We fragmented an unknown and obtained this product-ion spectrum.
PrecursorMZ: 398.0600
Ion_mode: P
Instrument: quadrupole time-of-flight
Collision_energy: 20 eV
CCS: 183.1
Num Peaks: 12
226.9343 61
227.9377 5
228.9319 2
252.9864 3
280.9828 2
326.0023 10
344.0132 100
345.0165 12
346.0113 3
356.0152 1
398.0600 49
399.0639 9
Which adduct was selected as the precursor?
[M+H]+
Elemental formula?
C17H20BrNO5
Any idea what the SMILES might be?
O=C(c1cc(Br)c2c(c1)OCO2)N1CCOC(COCC2CC2)C1
